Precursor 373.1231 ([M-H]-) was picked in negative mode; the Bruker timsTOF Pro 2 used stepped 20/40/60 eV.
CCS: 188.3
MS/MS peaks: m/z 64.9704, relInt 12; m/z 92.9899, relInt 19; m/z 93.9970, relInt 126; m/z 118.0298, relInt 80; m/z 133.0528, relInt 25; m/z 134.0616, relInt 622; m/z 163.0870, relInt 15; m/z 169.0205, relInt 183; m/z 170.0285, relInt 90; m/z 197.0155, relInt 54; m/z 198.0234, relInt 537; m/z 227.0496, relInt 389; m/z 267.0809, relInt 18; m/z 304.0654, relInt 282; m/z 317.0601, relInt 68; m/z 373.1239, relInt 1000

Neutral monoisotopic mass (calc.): 374.1300
What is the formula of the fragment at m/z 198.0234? C8H8NO3S-
What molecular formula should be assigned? C19H22N2O4S
Rings/DBs: 10
Predicted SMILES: C=CCOc1ccc(CN(C)C(=O)c2cccc(S(=O)(=O)NC)c2)cc1
